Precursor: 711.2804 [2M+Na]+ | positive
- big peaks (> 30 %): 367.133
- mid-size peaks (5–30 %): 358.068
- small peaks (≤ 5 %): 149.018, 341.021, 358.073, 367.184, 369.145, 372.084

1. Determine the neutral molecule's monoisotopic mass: 344.1449
2. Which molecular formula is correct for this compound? C18H18F2N4O
3. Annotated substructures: amide; nitrile; benzene ring; pyridine; aryl fluoride
4. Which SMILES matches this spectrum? CC(c1ccc(F)c(F)c1)N(C)C(=O)CN(C)c1ccc(C#N)cn1
5. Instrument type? Bruker timsTOF Pro 2
6. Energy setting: 40 eV
7. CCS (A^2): 242.1
